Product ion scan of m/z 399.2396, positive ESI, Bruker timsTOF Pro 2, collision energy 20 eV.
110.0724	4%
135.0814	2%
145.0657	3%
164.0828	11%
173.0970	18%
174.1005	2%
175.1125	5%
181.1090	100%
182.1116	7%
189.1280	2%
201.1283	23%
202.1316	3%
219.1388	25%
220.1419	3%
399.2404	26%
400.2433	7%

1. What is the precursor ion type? [M+H]+
2. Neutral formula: C22H30N4O3
3. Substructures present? lactam; secondary amine; benzene ring; pyrazole
4. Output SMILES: CCOc1ccc(C2(CNC3CCN(c4cnn(C)c4)C3=O)CCOCC2)cc1
5. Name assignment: 3-({[4-(4-ethoxyphenyl)oxan-4-yl]methyl}amino)-1-(1-methyl-1H-pyrazol-4-yl)pyrrolidin-2-one
